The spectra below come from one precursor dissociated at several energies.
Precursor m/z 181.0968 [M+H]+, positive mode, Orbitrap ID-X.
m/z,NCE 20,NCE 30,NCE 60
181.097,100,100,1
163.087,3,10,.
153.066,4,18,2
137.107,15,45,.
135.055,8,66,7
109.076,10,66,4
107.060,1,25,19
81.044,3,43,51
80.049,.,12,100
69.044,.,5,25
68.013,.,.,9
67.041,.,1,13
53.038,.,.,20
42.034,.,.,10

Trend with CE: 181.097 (C9H13N2O2+) dominant early, 80.049 (C5H6N+) dominant late.
1. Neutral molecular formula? C9H12N2O2
2. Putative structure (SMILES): CCn1ncc(C(=O)O)c1C1CC1
